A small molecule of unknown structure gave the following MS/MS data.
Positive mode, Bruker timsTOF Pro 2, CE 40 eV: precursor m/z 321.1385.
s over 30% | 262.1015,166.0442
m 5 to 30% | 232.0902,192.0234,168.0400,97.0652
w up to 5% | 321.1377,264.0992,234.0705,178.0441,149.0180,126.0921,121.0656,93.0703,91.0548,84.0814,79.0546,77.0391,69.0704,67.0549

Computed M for [M+H]+: 321.1385 - 1.0073 = 320.1312
Accurate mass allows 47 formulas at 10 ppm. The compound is C15H20N4O2S (+1.6 ppm, 8 rings plus double bonds).
Fragment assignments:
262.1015 C13H16N3OS+, loss of C2H5NO
232.0902 C12H14N3S+, loss of C3H7NO2
178.0441 C8H8N3S+, loss of C7H13NO2
166.0442 C7H8N3S+, loss of C8H13NO2
149.0180 C7H5N2S+, loss of C8H16N2O2
97.0652 C6H9O+, loss of C9H12N4OS
93.0703 C7H9+, loss of C8H12N4O2S
Substructures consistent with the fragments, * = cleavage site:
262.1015 *C(Nc1ncnc2c(C)csc12)C1CCOCC1
178.0441 *C(*)Nc1ncnc2c(C)csc12
166.0442 *Nc1ncnc2c(C)csc12
149.0180 *c1ncnc2c(C)csc12
In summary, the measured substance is Cc1csc2c(NC(CC(N)=O)C3CCOCC3)ncnc12, of composition C15H20N4O2S.
